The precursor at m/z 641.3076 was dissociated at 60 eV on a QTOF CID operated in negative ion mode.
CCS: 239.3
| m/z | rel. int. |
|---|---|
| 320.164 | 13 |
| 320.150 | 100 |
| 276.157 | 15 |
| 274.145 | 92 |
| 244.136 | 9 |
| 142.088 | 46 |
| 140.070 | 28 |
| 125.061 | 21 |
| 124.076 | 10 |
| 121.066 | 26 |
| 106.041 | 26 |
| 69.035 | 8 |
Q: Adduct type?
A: [2M-H]-
Q: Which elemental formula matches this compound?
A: C17H23NO5
Q: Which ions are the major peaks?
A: 320.150 C17H22NO5-; 274.145 C16H20NO3-; 142.088 C7H12NO2-; 140.070 C7H10NO2-; 125.061 C7H9O2-; 124.076 C7H10NO-; 121.066 C8H9O-; 106.041 C7H6O-
Q: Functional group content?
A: carboxylic acid, amide, alcohol, methoxy, benzene ring
Q: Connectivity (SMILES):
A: COc1cc(C(=O)O)ccc1CCNC(=O)C1CCC(O)CC1
